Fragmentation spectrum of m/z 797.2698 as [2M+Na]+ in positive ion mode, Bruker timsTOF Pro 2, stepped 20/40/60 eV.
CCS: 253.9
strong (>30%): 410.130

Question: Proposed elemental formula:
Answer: C20H19F2N3O3
